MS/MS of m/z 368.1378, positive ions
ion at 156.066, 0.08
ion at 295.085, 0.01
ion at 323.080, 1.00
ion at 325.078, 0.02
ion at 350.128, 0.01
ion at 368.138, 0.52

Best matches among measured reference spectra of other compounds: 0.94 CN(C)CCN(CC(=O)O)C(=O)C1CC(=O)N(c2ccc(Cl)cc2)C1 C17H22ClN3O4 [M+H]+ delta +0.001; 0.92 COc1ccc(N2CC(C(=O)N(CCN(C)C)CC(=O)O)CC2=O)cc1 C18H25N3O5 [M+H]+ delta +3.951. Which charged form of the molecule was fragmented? [M+H]+. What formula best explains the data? C17H22ClN3O4. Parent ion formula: C17H23ClN3O4+. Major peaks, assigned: 323.080 C15H16ClN2O4+, 156.066 C7H10NO3+. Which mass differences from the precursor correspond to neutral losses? C2H7N (dimethylamine or ethylamine) to 323.080. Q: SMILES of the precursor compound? CN(C)CCN(CC(=O)O)C(=O)C1CC(=O)N(c2ccccc2Cl)C1. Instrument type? Bruker timsTOF Pro 2. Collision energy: 20 eV. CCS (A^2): 183.9.
